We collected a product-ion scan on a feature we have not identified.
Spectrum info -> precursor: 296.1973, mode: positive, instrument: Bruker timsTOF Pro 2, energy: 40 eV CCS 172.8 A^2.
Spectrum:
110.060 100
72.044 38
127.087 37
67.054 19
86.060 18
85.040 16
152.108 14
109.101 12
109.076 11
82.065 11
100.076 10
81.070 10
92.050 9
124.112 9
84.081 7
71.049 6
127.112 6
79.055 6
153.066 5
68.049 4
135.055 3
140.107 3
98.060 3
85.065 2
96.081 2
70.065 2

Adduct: [M+H]+
Formula: C15H25N3O3
Smiles: CCc1noc(C)c1NC(=O)NCCCC1CCCCO1
Name: 3-(3-ethyl-5-methyl-1,2-oxazol-4-yl)-1-[3-(oxan-2-yl)propyl]urea
